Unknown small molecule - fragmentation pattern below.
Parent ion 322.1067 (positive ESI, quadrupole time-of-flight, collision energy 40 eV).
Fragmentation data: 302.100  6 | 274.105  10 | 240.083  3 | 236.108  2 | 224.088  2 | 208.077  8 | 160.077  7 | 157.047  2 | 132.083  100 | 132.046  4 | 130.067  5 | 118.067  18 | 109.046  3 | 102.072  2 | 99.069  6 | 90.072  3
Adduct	[M+H]+
Formula	C14H15F4NO3
Smiles	C1CN(C(=O)COc2ccccc2C(F)(F)F)CC(CF)O1
